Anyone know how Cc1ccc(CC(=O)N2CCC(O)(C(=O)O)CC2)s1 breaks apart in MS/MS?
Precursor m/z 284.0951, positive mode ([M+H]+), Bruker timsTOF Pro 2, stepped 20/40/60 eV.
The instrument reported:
S, > 30 %: 111.027 [C6H7S+], 146.082 [C6H12NO3+], 284.096 [C13H18NO4S+] | M, 5–30 %: 82.065 [C5H8N+], 99.044 [C5H7O2+], 110.061 [C6H8NO+], 128.071 [C6H10NO2+], 172.061 [C7H10NO4+] | W, ≤ 5 %: 77.039 [C6H5+], 78.046 [C6H6+], 83.049 [C5H7O+], 100.076 [C5H10NO+]
Collision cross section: 165.1
